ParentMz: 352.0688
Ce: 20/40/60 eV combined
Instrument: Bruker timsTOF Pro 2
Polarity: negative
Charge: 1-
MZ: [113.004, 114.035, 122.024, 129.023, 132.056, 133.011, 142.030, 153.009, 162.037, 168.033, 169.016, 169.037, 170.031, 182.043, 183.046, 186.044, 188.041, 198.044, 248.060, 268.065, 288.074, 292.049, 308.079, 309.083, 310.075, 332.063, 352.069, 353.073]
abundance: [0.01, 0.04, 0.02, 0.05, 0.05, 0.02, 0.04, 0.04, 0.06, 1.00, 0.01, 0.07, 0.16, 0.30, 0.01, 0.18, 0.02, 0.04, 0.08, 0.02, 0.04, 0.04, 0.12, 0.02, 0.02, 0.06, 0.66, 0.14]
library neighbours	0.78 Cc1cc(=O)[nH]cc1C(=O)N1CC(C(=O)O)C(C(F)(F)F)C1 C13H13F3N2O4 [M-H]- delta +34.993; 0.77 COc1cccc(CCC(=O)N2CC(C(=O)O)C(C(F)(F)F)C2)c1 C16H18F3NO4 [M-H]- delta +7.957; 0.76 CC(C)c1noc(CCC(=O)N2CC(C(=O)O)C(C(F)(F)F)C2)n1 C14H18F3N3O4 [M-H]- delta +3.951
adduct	[M-H]-
formula	C13H15ClF3N3O3
fragments	308.079 C12H14ClF3N3O-; 248.060 C12H11ClN3O-; 186.044 C7H9ClN3O-; 182.043 C6H7F3NO2-; 168.033 C7H7ClN3-
neutral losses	CO2 (carbon dioxide) to 308.079
smiles	Cc1nn(CC(=O)N2CC(C(=O)O)C(C(F)(F)F)C2)c(C)c1Cl
